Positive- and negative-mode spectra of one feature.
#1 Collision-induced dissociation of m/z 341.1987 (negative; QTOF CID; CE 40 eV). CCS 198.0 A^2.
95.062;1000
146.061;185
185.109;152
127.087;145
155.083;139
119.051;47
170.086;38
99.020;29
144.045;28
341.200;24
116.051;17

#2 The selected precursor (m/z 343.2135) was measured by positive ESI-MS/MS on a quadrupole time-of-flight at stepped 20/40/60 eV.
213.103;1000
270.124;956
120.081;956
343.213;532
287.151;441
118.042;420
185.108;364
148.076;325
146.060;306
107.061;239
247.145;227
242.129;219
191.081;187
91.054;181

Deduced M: 342.2060 from 341.1987 as [M-H]-, 342.2062 from 343.2135 as [M+H]+.
Best-fit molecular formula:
C19H26N4O2
Q: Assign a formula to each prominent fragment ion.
from the [M-H]- precursor, 185.109 C12H13N2-, 155.083 C7H11N2O2-, 146.061 C9H8NO-, 127.087 C6H11N2O-, 95.062 C5H7N2-
Structure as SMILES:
Cc1cc(C)n(Cc2ccc(C(=O)NCC(=O)NC(C)(C)C)cc2)n1
Exam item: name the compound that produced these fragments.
N-tert-butyl-2-({4-[(3,5-dimethyl-1H-pyrazol-1-yl)methyl]phenyl}formamido)acetamide
